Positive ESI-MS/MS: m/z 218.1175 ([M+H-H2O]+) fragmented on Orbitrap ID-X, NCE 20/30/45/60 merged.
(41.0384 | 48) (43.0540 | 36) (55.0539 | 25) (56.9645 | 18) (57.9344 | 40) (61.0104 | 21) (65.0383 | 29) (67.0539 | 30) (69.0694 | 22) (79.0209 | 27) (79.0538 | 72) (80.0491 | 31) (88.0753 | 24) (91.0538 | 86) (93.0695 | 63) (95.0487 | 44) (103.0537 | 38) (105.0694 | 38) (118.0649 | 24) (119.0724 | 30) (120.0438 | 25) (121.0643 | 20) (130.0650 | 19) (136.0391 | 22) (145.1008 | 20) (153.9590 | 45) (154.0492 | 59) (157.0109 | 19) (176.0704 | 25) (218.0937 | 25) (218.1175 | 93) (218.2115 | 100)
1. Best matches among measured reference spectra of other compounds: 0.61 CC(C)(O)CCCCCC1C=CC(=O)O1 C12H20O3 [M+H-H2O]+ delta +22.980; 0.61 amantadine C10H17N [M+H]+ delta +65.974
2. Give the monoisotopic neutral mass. 235.1208
3. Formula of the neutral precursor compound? C13H17NO3
4. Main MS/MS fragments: 176.0704 C10H10NO2+; 120.0438 C7H6NO+; 119.0724 C8H9N+; 80.0491 C5H6N+; 67.0539 C5H7+; 55.0539 C4H7+; 43.0540 C3H7+; 41.0384 C3H5+
5. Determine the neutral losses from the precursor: C3H6 (propene) to 176.0704
6. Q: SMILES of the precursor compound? CC(C)C1CCc2[nH]c(=O)c(C(=O)O)cc2C1
